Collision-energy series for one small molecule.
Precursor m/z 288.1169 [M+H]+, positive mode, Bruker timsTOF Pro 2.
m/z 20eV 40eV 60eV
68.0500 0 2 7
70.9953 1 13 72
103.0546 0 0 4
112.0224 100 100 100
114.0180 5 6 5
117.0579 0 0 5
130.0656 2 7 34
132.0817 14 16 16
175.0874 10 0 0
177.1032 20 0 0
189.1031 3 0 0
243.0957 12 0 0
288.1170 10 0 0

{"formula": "C15H17N3OS", "smiles": "Cc1ncc(CN2Cc3ccccc3CC2C(N)=O)s1"}
